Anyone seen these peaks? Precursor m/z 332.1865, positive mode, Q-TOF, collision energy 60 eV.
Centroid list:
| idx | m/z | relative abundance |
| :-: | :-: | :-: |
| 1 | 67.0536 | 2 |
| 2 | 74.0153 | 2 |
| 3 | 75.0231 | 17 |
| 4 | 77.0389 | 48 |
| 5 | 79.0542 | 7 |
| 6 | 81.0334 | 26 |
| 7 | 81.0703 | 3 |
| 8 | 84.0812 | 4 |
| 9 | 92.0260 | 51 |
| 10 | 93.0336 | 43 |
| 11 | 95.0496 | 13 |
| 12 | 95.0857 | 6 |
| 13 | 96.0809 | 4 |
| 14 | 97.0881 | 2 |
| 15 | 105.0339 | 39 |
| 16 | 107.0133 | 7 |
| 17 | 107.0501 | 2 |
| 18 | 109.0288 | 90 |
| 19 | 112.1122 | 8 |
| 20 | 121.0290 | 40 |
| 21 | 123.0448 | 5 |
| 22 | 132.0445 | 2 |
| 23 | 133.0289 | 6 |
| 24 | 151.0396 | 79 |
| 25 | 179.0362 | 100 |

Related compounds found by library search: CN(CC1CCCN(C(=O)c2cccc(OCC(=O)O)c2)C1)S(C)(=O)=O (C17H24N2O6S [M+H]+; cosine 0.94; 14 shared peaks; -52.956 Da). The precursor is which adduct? [M+H]+. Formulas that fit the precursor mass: C11H27ClFN5O3 (+1.7 ppm), C19H25NO4 (+2.6 ppm), C13H26N5O3P (+5.7 ppm), C14H23F2N5O2 (-8.3 ppm); 27 CHNOPSFCl formulas within 10 ppm. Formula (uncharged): C19H25NO4. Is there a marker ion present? 105.0339 = benzoyl; 77.0389 = phenyl. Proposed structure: C=CCC1N(C(=O)c2cccc(OCC(=O)O)c2)CCCC1(C)C.
